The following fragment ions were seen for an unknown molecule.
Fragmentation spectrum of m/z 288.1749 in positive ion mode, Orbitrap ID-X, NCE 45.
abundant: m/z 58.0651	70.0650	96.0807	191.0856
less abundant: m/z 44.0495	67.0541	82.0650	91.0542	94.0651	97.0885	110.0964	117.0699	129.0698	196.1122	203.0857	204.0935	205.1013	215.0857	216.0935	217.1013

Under [M+H]+, neutral M equals 288.1749 - 1.0073 = 287.1676 Da.
7 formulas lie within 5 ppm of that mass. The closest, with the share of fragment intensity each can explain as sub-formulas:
C21H21N +0.8 ppm, 100%
C11H19F2N7 +2.2 ppm, 96%
C13H25N3O2S +3.0 ppm, 65%
C18H22FNO -3.2 ppm, 72%
Note: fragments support C21H21N best. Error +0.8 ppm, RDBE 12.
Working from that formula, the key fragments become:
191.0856 C15H11+, loss of C6H11N
97.0885 C6H11N+, loss of C15H11
96.0807 C6H10N+, loss of C15H12
82.0650 C5H8N+, loss of C16H14
70.0650 C4H8N+, loss of C17H14
58.0651 C3H8N+, loss of C18H14
44.0495 C2H6N+, loss of C19H16
The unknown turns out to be Cyproheptadine; its formula is C21H21N and its SMILES is CN1CCC(=C2c3ccccc3C=Cc3ccccc32)CC1.
